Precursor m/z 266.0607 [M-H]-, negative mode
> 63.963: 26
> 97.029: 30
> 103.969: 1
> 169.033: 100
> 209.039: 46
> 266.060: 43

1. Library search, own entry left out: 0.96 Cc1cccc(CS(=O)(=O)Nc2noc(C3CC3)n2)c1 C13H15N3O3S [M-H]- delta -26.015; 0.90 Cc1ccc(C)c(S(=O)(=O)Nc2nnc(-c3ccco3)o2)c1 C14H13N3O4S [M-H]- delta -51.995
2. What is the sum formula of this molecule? C11H13N3O3S
3. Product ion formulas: 169.033 C8H9O2S-; 63.963 O2S-
4. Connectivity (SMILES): c1(C)cccc(CS(=O)(=O)Nc2noc(C)n2)c1
5. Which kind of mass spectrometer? Bruker timsTOF Pro 2
6. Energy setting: 20 eV
7. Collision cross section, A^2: 161.8
